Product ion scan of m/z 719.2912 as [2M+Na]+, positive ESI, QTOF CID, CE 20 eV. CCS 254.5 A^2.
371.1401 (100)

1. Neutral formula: C18H24N2O3S
2. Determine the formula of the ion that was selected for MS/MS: C36H48N4NaO6S2+
3. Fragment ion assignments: 371.1401 C18H24N2NaO3S+
